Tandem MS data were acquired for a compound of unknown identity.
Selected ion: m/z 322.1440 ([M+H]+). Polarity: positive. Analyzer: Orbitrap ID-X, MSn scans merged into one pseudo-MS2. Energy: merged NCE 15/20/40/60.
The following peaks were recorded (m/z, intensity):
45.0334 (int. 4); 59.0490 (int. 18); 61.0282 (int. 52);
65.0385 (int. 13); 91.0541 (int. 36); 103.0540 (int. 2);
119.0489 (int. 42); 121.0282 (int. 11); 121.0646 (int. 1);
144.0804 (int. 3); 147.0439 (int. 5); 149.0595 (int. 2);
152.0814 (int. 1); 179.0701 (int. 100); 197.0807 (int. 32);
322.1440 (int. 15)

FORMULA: C20H19NO3
SMILES: COCCOc1ccccc1C(=O)Nc1cccc2ccccc12
